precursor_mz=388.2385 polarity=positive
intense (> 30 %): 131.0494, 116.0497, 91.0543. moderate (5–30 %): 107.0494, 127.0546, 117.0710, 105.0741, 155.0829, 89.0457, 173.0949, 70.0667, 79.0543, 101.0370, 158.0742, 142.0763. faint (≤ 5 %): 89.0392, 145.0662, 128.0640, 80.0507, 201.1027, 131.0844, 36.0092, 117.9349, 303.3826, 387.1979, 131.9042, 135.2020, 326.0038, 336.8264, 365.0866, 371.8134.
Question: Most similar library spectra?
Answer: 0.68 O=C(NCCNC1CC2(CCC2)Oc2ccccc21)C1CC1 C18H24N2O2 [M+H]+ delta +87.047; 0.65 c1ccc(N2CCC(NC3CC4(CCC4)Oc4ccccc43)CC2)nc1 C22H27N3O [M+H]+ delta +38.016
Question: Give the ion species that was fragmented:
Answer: [M+H]+
Question: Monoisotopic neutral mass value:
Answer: 387.2311
Question: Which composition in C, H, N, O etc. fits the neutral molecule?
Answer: C25H29N3O
Question: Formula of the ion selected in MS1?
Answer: C25H30N3O+
Question: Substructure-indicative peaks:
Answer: 91.0543 = benzyl/tropylium
Question: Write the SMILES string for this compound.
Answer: N#Cc1cccc(CN2CCC(NC3CC4(CCC4)Oc4ccccc43)CC2)c1
Question: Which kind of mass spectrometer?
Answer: Bruker timsTOF Pro 2
Question: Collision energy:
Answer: 60 eV
Question: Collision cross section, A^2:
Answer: 203.7
